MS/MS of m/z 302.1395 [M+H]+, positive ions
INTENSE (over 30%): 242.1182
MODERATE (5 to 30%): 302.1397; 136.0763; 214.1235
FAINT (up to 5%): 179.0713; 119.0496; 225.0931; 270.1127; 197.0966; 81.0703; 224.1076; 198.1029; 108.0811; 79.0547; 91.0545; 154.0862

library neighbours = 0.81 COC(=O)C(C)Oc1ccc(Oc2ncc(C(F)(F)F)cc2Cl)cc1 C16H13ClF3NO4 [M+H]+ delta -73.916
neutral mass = 301.1314
candidate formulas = C17H19NO4 (+2.7 ppm), C11H21F2NO6 (-4.9 ppm), C7H21Cl2N9 (+8.4 ppm); 31 CHNOPSFCl formulas within 10 ppm
formula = C17H19NO4
fragments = 242.1182 C15H16NO2+, 214.1235 C14H16NO+, 179.0713 C10H11O3+, 136.0763 C8H10NO+, 119.0496 C8H7O+
smiles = COC(=O)Cc1ccc(OCc2noc3c2CCCC3)cc1
instrument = Bruker timsTOF Pro 2
collision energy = 20 eV
ccs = 172.7
